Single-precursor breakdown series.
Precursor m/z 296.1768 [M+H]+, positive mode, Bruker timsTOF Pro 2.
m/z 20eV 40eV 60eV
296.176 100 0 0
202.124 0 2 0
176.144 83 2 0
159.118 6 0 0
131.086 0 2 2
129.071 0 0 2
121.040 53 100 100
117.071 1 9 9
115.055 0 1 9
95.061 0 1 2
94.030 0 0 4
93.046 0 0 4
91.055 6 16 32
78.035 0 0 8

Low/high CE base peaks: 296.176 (C18H22N3O+) / 121.040 (C6H5N2O+).
FRAGMENTS	176.144 C12H18N+, 121.040 C6H5N2O+, 91.055 C7H7+
FORMULA	C18H21N3O
SMILES	O=C(Nc1cccnc1)N1CCCCCC1c1ccccc1
